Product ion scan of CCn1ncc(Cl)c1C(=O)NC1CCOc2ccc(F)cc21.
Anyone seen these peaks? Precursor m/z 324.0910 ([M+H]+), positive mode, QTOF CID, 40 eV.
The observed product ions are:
mz=103.0065 ab=2 id=C3H4ClN2+; mz=103.0551 ab=5; mz=123.0611 ab=11 id=C8H8F+; mz=128.9856 ab=100; mz=146.0122 ab=10; mz=151.0561 ab=14 id=C9H8FO+
